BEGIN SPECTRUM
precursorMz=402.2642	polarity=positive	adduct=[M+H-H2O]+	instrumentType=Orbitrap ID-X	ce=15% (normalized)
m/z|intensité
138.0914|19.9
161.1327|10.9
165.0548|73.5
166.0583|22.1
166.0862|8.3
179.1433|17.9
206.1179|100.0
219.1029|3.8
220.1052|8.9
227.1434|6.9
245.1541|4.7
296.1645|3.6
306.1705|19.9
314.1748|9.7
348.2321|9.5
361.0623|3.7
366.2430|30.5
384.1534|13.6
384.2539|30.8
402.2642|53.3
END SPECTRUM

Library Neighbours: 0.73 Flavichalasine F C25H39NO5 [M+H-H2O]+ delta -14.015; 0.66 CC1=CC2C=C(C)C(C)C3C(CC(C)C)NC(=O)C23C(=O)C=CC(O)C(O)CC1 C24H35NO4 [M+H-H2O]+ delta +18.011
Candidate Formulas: C20H33F4N5 (+0.7 ppm), C24H37NO5 (+0.8 ppm), C25H33N5O (-2.4 ppm), C22H42FNOS2 (-4.0 ppm), C17H34FN7O4 (+4.4 ppm); 18 CHNOPSFCl formulas within 5 ppm
Formula: C24H37NO5
Fragments: 384.2539 C24H34NO3+; 366.2430 C24H32NO2+; 348.2321 C24H30NO+; 314.1748 C19H24NO3+; 306.1705 C17H24NO4+
Neutral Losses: H2O (water) to 384.2539; H4O2 (two waters) to 366.2430
Class: Alkaloids and derivatives > Cytochalasans > Aspochalasins
Np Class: Alkaloids; Pseudoalkaloids
Smiles: C1(=O)NC(CC(C)C)C2C(C)C(C)=CC3C=C(C)CCC(O)C(O)C(O)CC(=O)C132
Main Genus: Aspergillus
